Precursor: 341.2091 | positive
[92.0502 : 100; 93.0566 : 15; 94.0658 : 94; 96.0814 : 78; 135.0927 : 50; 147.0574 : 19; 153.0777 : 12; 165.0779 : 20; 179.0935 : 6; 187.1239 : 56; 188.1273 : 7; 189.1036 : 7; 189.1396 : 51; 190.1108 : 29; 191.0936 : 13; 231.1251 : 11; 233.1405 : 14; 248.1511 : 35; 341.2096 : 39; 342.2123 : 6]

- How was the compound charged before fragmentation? [M+H]+
- Possible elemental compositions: C18H24N6O (+2.0 ppm), C17H28F4O2 (-2.1 ppm), C13H24F4N6 (+5.8 ppm), C22H28O3 (-5.9 ppm), C15H30F2N2O2S (+6.5 ppm); 34 CHNOPSFCl formulas within 10 ppm
- Anyone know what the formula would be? C18H24N6O
- Which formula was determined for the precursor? C18H25N6O+
- What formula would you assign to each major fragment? 248.1511 C12H18N5O+; 190.1108 C9H12N5+; 189.1396 C12H17N2+; 187.1239 C12H15N2+; 135.0927 C8H11N2+; 96.0814 C6H10N+; 94.0658 C6H8N+; 92.0502 C6H6N+
- Best-matching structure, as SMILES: N(C)C(=O)c1ccc(NCC2CCCN(Cc3cccnc3)C2)nn1
- Common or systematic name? N-methyl-6-[({1-[(pyridin-3-yl)methyl]piperidin-3-yl}methyl)amino]pyridazine-3-carboxamide
- Which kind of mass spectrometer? Bruker timsTOF Pro 2
- CE: 40 eV
- CCS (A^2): 177.8
